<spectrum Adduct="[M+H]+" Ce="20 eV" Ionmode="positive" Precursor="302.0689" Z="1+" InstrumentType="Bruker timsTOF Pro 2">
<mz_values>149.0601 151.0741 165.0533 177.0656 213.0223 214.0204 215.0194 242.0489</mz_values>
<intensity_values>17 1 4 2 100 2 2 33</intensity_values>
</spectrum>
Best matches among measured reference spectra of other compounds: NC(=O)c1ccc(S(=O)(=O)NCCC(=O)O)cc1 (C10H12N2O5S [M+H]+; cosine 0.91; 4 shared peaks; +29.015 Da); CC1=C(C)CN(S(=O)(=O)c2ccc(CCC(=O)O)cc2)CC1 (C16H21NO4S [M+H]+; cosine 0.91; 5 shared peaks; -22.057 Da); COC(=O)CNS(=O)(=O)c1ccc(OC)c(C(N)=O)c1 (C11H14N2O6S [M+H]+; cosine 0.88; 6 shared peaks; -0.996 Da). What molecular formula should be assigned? C12H15NO6S. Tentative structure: O=C(O)CCNS(=O)(=O)c1ccc2c(c1)OCCCO2.
